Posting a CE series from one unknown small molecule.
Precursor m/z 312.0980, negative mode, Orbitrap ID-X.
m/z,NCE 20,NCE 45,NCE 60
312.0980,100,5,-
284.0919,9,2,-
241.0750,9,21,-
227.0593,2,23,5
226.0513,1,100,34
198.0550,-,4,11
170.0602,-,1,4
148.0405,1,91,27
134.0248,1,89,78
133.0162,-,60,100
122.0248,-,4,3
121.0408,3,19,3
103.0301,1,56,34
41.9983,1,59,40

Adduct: [M-H]-
Fragments: 148.0405 C8H6NO2-; 121.0408 C6H5N2O-; 103.0301 C6H3N2-; 41.9983 CNO-
Formula: C16H15N3O4
Smiles: c1cc(C(=O)NN=Cc2ccc(OC(C)=O)c(OC)c2)ccn1
